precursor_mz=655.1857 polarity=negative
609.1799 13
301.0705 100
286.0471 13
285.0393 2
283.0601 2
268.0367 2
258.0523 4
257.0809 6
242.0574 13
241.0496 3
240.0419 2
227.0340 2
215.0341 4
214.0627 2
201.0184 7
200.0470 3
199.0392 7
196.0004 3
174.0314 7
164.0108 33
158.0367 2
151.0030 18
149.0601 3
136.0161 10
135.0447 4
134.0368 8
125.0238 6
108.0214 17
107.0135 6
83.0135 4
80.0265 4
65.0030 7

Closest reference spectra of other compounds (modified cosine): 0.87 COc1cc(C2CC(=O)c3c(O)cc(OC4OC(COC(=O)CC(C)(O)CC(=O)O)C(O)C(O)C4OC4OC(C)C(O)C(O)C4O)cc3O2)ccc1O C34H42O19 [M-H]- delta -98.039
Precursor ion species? [M+HCOO]-
What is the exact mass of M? 610.1898
What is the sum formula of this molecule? C28H34O15
Which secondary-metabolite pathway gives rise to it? Shikimates and Phenylpropanoids / Flavonoids
Which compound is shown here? hesperidin
Candidate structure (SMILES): O1c2cc(OC3OC(COC4OC(C)C(O)C(O)C4O)C(O)C(O)C3O)cc(O)c2C(=O)CC1c1ccc(OC)c(O)c1
Instrument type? Orbitrap ID-X, MSn scans merged into one pseudo-MS2
CE: NCE 15/20/40/60 merged
